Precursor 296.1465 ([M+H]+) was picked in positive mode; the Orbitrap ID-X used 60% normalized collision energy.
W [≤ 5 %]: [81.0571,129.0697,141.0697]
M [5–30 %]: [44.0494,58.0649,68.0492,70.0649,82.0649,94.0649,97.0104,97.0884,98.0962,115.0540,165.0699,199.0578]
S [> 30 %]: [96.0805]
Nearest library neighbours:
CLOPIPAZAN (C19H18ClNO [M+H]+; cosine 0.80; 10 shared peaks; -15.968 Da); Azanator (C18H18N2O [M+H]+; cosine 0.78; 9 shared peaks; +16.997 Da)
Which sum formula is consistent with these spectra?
C19H21NS
Fragmentation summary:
199.0578 C13H11S+; 97.0884 C6H11N+; 97.0104 C5H5S+; 96.0805 C6H10N+; 94.0649 C6H8N+; 82.0649 C5H8N+; 58.0649 C3H8N+; 44.0494 C2H6N+
To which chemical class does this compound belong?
Organoheterocyclic compounds > Cycloheptathiophenes
Molecule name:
Pizotifen
Candidate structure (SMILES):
CN1CCC(=C2c3ccccc3CCc3sccc32)CC1
